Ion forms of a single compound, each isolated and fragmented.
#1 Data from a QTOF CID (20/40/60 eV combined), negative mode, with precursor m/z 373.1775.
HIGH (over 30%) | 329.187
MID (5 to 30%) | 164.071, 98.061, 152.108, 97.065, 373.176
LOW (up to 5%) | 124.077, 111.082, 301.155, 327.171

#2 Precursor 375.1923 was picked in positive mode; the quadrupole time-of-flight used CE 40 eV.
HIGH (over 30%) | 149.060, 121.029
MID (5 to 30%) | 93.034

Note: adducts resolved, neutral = 374.1848 from 373.1775 as [M-H]-, 374.1850 from 375.1923 as [M+H]+.
Q: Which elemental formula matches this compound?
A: C20H26N2O5
Q: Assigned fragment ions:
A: from the [M-H]- precursor, 329.187 C19H25N2O3-, 164.071 C9H10NO2-, 152.108 C9H14NO-, 98.061 C5H8NO-, 97.065 C6H9O-
Q: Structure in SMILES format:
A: CCOc1ccc(C(=O)N2CCC(NC(=O)C3(C(=O)O)CCC3)CC2)cc1
Q: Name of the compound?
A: 1-{[1-(4-ethoxybenzoyl)piperidin-4-yl]carbamoyl}cyclobutane-1-carboxylic acid
